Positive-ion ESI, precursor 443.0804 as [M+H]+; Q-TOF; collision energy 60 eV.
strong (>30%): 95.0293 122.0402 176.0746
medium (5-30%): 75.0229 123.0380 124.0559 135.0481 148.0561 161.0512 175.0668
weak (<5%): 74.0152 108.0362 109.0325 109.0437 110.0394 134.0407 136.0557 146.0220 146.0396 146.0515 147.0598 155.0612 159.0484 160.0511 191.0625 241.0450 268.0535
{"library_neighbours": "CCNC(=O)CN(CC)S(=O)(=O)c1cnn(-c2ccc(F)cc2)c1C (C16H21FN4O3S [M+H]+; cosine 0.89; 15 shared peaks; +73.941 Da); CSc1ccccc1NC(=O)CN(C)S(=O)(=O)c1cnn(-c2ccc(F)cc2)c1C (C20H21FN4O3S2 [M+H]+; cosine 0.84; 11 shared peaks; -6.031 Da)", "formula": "C18H14F4N4O3S", "fragments": "175.0668 C10H8FN2+, 161.0512 C9H6FN2+, 95.0293 C6H4F+, 75.0229 C6H3+", "smiles": "Cc1c(S(=O)(=O)NCC(=O)Nc2ccc(F)c(F)c2F)cnn1-c1ccc(F)cc1", "name": "2-[1-(4-fluorophenyl)-5-methyl-1H-pyrazole-4-sulfonamido]-N-(2,3,4-trifluorophenyl)acetamide"}
